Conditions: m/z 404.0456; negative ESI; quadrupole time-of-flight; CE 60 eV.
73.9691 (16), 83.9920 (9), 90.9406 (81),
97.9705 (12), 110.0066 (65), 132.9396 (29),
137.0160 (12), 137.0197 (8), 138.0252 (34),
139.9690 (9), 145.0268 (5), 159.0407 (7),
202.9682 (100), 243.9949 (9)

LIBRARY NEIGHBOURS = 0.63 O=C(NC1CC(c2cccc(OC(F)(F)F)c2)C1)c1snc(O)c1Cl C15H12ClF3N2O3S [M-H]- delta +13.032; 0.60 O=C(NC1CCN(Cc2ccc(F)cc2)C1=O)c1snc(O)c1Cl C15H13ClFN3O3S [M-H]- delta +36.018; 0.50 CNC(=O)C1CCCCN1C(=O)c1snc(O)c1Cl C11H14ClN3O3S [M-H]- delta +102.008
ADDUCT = [M-H]-
NEUTRAL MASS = 405.0526
FORMULA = C16H15ClF3N3O2S
FRAGMENTS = 202.9682 C6H4ClN2O2S-; 132.9396 C3ClNOS-; 97.9705 C3NOS-
SMILES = C1(NC(=O)c2snc(O)c2Cl)CCN(Cc2ccc(C(F)(F)F)cc2)C1
NAME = 4-chloro-3-hydroxy-N-(1-{[4-(trifluoromethyl)phenyl]methyl}pyrrolidin-3-yl)-1,2-thiazole-5-carboxamide
